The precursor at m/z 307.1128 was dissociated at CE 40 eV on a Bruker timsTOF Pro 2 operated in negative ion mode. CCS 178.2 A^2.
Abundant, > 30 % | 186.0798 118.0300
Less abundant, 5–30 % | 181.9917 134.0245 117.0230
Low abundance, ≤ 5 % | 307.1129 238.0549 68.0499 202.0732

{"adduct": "[M-H]-", "formula": "C15H20N2O3S", "smiles": "CC(C)(C#N)C(=O)Nc1ccc(S(=O)(=O)C(C)(C)C)cc1", "name": "2-cyano-2,2-dimethyl-N-[4-(2-methylpropane-2-sulfonyl)phenyl]acetamide"}
